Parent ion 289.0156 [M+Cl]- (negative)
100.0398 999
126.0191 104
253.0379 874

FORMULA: C11H11ClN2O3
PRECURSOR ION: C11H11Cl2N2O3-
FRAGMENTS: 253.0379 C11H10ClN2O3-, 126.0191 C5H4NO3-, 100.0398 C4H6NO2-
NEUTRAL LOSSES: ClH (hydrogen chloride) to 253.0379
SMILES: O=C(Nc1ccc(Cl)cc1)NC1(C(=O)O)CC1
INSTRUMENT: Orbitrap ID-X
COLLISION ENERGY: 15% (normalized)
